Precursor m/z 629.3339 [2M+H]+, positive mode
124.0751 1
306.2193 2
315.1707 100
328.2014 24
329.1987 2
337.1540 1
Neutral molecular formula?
C18H22N2O3
Give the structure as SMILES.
O=C(NCC1(c2ccc3c(c2)OCO3)CC1)N1CC2CCC1C2
Proposed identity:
N-{[1-(1,3-dioxaindan-5-yl)cyclopropyl]methyl}-2-azabicyclo[2.2.1]heptane-2-carboxamide
MS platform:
Bruker timsTOF Pro 2
CE:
20 eV
Collision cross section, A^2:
247.0
